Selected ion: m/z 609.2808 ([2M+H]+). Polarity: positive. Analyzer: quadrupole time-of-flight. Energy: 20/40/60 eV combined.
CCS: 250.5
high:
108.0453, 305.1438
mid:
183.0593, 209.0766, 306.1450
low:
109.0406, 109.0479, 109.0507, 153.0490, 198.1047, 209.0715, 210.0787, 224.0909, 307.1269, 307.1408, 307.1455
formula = C15H20N4OS
fragments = 305.1438 C15H21N4OS+, 183.0593 C8H11N2OS+, 108.0453 C6H6NO+
smiles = CCn1cc(C2CSCCN2C(=O)c2c[nH]cc2C)cn1
